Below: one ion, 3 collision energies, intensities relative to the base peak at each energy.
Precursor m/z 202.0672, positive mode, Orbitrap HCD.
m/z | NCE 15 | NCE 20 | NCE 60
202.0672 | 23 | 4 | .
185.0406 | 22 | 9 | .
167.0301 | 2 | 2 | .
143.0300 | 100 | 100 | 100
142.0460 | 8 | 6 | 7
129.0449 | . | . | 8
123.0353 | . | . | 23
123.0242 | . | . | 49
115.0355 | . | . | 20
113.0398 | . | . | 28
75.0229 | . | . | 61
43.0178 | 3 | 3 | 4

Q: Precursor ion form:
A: [M+H]+
Q: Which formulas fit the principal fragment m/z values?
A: 185.0406 C9H7F2O2+; 115.0355 C6H5F2+; 75.0229 C6H3+
Q: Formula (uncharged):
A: C9H9F2NO2
Q: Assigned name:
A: (3R)-3-amino-3-(2,6-difluorophenyl)propanoic acid
Q: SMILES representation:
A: NC(CC(=O)O)c1c(F)cccc1F
